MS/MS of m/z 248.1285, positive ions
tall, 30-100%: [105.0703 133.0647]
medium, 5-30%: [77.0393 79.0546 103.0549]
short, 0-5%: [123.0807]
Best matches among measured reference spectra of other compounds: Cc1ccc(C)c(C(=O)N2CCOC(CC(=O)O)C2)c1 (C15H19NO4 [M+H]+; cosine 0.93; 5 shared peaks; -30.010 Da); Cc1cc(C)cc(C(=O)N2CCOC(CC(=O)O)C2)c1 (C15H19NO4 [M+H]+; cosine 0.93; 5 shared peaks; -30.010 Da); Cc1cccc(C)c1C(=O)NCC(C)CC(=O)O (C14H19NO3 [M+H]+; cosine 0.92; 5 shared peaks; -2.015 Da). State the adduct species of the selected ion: [M+H]+. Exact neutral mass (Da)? 247.1208. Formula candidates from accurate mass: C7H17N7OS (-1.2 ppm), C14H17NO3 (+1.5 ppm), C7H14FN7O2 (+7.8 ppm); 9 CHNOPSFCl formulas within 10 ppm. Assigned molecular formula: C14H17NO3. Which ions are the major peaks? 133.0647 C9H9O+, 105.0703 C8H9+, 103.0549 C8H7+, 77.0393 C6H5+. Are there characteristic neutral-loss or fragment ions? 77.0393 = phenyl. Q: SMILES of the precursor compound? C=CCN(CC(=O)O)C(=O)c1cc(C)cc(C)c1. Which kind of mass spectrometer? Bruker timsTOF Pro 2. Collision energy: 40 eV. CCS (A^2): 224.6.
